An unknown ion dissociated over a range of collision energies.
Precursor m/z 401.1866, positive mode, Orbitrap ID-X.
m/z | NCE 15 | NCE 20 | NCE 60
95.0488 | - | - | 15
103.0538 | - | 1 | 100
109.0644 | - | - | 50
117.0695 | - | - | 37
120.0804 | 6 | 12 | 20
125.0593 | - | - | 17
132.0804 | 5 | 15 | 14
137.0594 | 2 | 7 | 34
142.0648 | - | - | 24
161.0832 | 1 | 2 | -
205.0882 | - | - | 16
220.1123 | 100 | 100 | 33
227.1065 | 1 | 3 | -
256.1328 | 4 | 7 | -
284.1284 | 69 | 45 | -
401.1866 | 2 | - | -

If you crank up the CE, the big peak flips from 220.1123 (C16H14N+) to 103.0538 (C8H7+).
Q: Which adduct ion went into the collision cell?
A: [M+H]+
Q: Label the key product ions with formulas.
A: 284.1284 C17H18NO3+, 220.1123 C16H14N+, 205.0882 C15H11N+, 142.0648 C10H8N+, 137.0594 C8H9O2+, 132.0804 C9H10N+, 125.0593 C7H9O2+, 120.0804 C8H10N+
Q: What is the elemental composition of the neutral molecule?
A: C25H24N2O3
Q: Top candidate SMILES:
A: COc1ccc(OCC(=O)NCC(c2ccccc2)c2c[nH]c3ccccc23)cc1
